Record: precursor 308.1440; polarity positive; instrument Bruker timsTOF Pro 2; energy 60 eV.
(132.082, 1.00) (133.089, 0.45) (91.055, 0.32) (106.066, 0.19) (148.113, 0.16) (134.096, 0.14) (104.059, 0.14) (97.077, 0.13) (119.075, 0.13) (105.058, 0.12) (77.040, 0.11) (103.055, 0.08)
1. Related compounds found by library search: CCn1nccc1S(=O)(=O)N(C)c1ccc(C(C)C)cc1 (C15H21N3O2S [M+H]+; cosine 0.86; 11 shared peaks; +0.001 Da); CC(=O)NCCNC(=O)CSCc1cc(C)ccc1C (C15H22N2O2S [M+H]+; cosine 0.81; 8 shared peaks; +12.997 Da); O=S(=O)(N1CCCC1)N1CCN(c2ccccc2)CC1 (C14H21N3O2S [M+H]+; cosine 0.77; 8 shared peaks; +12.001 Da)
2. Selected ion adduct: [M+H]+
3. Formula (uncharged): C15H21N3O2S
4. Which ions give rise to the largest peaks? 148.113 C10H14N+, 134.096 C9H12N+, 133.089 C9H11N+, 132.082 C9H10N+, 106.066 C7H8N+, 105.058 C7H7N+, 97.077 C5H9N2+, 91.055 C7H7+
5. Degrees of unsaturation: 7
6. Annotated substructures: aniline nitrogen, sulfonamide, benzene ring, pyrazole
7. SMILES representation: CC(C)c1cccc(N(C)S(=O)(=O)c2c(C)cnn2C)c1
